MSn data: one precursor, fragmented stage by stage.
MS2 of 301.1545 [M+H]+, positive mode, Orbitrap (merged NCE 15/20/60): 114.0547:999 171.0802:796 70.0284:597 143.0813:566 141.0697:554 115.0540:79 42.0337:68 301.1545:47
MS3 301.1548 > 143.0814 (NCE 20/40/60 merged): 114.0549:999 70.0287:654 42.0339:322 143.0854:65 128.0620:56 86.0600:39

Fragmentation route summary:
C17H21N2O3+ -(C11H10O)-> C6H11N2O2+
{"formula": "C17H20N2O3", "smiles": "COc1ccc2ccccc2c1CNC(=O)N1CCOCC1"}
